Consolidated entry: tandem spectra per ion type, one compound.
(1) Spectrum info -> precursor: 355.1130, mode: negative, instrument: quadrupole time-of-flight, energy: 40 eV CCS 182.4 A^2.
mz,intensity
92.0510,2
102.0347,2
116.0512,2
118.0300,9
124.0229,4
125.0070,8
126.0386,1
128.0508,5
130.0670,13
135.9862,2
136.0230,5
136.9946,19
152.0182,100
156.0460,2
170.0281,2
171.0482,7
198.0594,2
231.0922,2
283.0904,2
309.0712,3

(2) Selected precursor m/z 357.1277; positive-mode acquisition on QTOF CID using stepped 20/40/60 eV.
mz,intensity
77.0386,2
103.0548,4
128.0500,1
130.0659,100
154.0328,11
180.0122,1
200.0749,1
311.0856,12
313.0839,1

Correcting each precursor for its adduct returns 356.1203 from 355.1130 as [M-H]-, 356.1204 from 357.1277 as [M+H]+.
Assigned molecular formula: C19H20N2O3S. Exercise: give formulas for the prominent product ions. from the [M-H]- precursor, 171.0482 C8H11O2S-, 152.0182 C7H6NOS-, 130.0670 C9H8N-, 128.0508 C9H6N-, 125.0070 C6H5OS-. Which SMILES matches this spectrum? CCOC(=O)c1cc(CC)sc1NC(=O)Cc1c[nH]c2ccccc12.
